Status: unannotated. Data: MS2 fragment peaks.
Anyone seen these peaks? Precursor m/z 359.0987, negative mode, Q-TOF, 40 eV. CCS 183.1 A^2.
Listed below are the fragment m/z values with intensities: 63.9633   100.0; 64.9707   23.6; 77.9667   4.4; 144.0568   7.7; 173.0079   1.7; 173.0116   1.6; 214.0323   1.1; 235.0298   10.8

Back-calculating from [M-H]-, 359.0987 + 1.0073 yields a neutral mass of 360.1060 Da.
Accurate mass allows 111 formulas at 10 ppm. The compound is C17H17FN4O2S (+1.0 ppm, 11 rings plus double bonds).
Diagnostic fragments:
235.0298 C9H7N4O2S-, loss of C8H9F
144.0568 C8H6N3-, loss of C9H10FNO2S
77.9667 NO2S-, loss of C17H16FN3
64.9707 HO2S-, loss of C17H15FN4
63.9633 O2S-, loss of C17H16FN4
Cleavage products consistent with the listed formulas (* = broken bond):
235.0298 *C(NS(*)(=O)=O)c1ccc(-n2cncn2)cc1
144.0568 *c1ccc(-n2cncn2)cc1
77.9667 *NS(*)(=O)=O
The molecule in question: 1-(4-fluorophenyl)-N-{1-[4-(1H-1,2,4-triazol-1-yl)phenyl]ethyl}methanesulfonamide (C17H17FN4O2S), SMILES n1cncn1-c1ccc(C(C)NS(=O)(=O)Cc2ccc(F)cc2)cc1.
